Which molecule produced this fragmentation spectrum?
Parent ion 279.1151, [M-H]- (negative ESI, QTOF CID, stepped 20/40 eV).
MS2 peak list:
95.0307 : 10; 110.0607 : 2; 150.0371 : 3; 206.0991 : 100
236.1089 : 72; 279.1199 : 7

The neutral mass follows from [M-H]- as 279.1151 + 1.0073 = 280.1224 Da.
Even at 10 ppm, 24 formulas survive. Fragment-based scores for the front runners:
C14H17FN2O3 +0.2 ppm, 100%
C7H17FN8OS -2.2 ppm, 100%
C11H18F2N2O4 -3.9 ppm, 100%
C7H14F2N8O2 +5.7 ppm, 100%
C10H13FN8O +9.8 ppm, 100%
Coverage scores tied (C14H17FN2O3, C11H18F2N2O4); formula set to C14H17FN2O3 (+0.2 ppm, RDBE 7).
Interpretation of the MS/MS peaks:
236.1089 C13H15FNO2-, loss of isocyanic acid (CHNO)
206.0991 C12H13FNO-, loss of C2H3NO2
95.0307 C6H4F-, loss of C8H12N2O3
Fragment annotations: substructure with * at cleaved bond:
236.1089 *C(NC(=O)C1CCCOC1)c1ccc(F)cc1
95.0307 *c1ccc(F)cc1
Hit: 2-(4-fluorophenyl)-2-[(oxan-3-yl)formamido]acetamide, C14H17FN2O3, NC(=O)C(NC(=O)C1CCCOC1)c1ccc(F)cc1
